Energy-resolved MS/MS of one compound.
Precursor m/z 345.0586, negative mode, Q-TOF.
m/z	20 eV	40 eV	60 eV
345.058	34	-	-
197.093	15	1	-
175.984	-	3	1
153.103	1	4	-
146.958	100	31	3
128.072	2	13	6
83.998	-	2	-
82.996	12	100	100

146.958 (C4H3O2S2-) rules the low-energy spectrum, and 82.996 (C4H3S-) rules the high-energy one.
Adduct	[M-H]-
Formula	C13H18N2O5S2
Smiles	CN(CC(=O)NC1(C(=O)O)CCCC1)S(=O)(=O)c1cccs1
